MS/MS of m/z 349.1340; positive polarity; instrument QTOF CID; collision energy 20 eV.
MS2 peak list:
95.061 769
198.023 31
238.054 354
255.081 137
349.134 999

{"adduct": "[M+H]+", "formula": "C16H20N4O3S", "precursor_ion": "C16H21N4O3S+", "rdbe": "9", "groups": "amide; sulfonamide; benzene ring; imidazole", "smiles": "Cc1ccc(S(=O)(=O)NC2CC2)cc1C(=O)NC(C)c1ncc[nH]1"}
